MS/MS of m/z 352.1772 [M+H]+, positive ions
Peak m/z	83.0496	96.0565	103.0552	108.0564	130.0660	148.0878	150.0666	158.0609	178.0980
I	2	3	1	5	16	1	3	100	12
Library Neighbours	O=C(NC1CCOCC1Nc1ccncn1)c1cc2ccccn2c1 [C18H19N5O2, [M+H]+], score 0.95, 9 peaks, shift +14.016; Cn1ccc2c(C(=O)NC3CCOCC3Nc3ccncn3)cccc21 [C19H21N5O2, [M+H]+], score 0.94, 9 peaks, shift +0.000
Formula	C19H21N5O2
Fragments	178.0980 C9H12N3O+, 158.0609 C10H8NO+, 130.0660 C9H8N+, 108.0564 C5H6N3+, 96.0565 C4H6N3+
Name	1-methyl-N-[(3S,4S)-3-[(pyrimidin-4-yl)amino]oxan-4-yl]-1H-indole-6-carboxamide
Smiles	Cn1ccc2ccc(C(=O)NC3CCOCC3Nc3ccncn3)cc21
Instrument	Bruker timsTOF Pro 2
Collision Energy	40 eV
Ccs	194.1
